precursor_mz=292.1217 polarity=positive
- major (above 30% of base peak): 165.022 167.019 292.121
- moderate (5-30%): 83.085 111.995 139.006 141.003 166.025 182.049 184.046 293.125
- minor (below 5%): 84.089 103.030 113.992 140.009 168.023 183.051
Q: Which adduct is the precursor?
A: [M+H]+
Q: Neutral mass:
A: 291.1138
Q: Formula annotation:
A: C15H18ClN3O
Q: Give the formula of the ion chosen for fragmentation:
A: C15H19ClN3O+
Q: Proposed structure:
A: O=C(NCc1cn2cc(Cl)ccc2n1)C1CCCCC1
Q: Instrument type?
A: Bruker timsTOF Pro 2
Q: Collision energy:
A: 20/40/60 eV combined
Q: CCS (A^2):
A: 171.6
